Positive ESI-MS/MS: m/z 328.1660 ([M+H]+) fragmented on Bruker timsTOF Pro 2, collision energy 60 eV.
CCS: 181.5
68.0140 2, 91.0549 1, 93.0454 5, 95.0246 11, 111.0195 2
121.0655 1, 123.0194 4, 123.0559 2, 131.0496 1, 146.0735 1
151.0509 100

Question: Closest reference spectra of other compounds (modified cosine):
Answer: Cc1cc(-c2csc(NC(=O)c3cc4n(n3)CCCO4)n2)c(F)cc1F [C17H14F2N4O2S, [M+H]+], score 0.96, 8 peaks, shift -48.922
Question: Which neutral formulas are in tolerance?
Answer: C9H23FN7O3P (+1.0 ppm), C18H21N3O3 (+1.3 ppm), C13H27F2N3S2 (-8.3 ppm), C15H25N3O3S (-9.0 ppm), C14H17N9O (+9.5 ppm); 36 CHNOPSFCl formulas within 10 ppm
Question: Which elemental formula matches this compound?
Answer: C18H21N3O3
Question: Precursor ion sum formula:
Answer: C18H22N3O3+
Question: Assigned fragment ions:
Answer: 151.0509 C7H7N2O2+; 123.0194 C5H3N2O2+; 95.0246 C4H3N2O+; 93.0454 C5H5N2+
Question: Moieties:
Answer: amide; methoxy; benzene ring; pyrrolidine; pyrazole
Question: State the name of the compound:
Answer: 3-(4-methoxyphenyl)-1-{5H,6H,7H-pyrazolo[3,2-b][1,3]oxazine-2-carbonyl}pyrrolidine
Question: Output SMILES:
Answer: COc1ccc(C2CCN(C(=O)c3cc4n(n3)CCCO4)C2)cc1
